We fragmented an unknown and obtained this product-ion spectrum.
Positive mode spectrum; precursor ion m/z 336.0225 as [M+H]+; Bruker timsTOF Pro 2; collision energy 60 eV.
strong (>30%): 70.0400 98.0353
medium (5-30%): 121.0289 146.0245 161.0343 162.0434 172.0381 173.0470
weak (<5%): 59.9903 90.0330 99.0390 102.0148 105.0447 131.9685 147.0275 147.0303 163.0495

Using [M+H]+, the arithmetic 336.0225 - 1.0073 gives 335.0152 Da for M.
101 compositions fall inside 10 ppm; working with C12H9N5O3S2 (+1.6 ppm; RDBE 11).
Top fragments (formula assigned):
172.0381 C10H6NO2+, loss of C2H4N4OS2
161.0343 C8H5N2O2+, loss of C4H5N3OS2
121.0289 C7H5O2+, loss of C5H5N5OS2
Substructures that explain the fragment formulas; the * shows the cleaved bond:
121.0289 *c1ccc2c(c1)OCO2
ID: Nc1nnc(SCc2nc(-c3ccc4c(c3)OCO4)no2)s1  FORMULA: C12H9N5O3S2
